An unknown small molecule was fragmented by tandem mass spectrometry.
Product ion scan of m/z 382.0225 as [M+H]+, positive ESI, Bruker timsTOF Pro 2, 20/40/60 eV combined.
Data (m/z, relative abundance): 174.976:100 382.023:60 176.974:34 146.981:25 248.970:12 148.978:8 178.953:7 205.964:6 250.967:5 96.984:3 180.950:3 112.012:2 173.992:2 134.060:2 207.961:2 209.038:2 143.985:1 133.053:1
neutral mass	381.0150
precursor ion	C16H11ClF2N3O2S+
fragments	146.981 C6H2ClF2+
formula	C16H10ClF2N3O2S
rdbe	12
groups	amide; methoxy; benzene ring; aryl fluoride; aryl chloride
smiles	COc1cccc(-c2nsc(NC(=O)c3cc(F)c(F)cc3Cl)n2)c1
